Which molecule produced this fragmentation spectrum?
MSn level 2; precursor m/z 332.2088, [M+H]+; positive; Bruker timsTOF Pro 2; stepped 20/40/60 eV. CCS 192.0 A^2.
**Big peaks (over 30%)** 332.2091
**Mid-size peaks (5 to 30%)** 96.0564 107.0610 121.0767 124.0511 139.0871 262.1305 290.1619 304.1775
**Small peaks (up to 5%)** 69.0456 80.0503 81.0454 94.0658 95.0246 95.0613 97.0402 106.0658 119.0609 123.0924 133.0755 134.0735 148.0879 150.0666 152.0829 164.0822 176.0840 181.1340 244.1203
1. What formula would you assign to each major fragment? 304.1775 C15H22N5O2+; 262.1305 C12H16N5O2+; 124.0511 C5H6N3O+
2. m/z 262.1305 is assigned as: C12H16N5O2+
3. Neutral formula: C17H25N5O2
4. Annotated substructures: alcohol, aniline nitrogen, pyrrolidine, pyrazole
5. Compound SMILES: CCOc1cncc(N2CC(CO)C(c3cnn(C(C)C)c3)C2)n1
